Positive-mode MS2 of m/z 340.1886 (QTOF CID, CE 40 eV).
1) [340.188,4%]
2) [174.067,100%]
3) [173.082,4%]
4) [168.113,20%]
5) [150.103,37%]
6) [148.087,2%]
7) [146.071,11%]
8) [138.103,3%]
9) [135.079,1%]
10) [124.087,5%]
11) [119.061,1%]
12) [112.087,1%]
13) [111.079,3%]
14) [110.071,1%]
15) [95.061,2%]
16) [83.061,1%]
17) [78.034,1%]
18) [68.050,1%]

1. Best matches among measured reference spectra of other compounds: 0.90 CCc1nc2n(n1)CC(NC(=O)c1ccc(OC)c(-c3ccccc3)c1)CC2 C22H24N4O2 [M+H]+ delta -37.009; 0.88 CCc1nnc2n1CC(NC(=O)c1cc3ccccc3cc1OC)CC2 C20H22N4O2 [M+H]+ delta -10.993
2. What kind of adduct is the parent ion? [M+H]+
3. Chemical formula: C17H21N7O
4. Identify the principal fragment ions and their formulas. 174.067 C9H8N3O+, 150.103 C8H12N3+, 146.071 C8H8N3+
5. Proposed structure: CCc1nnc2n1CC(NC(=O)c1cnc3c(c1)c(C)nn3C)CC2
